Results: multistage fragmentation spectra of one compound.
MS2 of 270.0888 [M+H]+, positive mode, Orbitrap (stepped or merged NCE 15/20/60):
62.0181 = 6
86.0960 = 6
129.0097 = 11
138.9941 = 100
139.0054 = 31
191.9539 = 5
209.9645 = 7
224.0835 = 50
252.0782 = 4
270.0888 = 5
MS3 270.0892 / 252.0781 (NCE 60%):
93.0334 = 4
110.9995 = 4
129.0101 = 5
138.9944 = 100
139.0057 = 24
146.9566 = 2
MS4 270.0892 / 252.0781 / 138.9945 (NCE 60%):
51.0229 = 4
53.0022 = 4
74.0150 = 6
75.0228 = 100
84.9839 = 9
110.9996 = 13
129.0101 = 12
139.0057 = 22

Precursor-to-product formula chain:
C13H17ClNO3+, minus H2O gives C13H15ClNO2+, minus C6H11NO gives C7H4ClO+
{"formula": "C13H16ClNO3", "smiles": "CC(C)CC(NC(=O)c1ccccc1Cl)C(=O)O"}
